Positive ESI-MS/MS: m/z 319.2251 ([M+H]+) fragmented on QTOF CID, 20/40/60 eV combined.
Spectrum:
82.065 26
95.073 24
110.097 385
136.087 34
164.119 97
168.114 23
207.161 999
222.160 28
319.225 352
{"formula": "C16H26N6O", "rdbe": "7", "smiles": "Cc1nc(C)n(CC2CCCN(Cc3nnc(C(C)C)o3)C2)n1"}
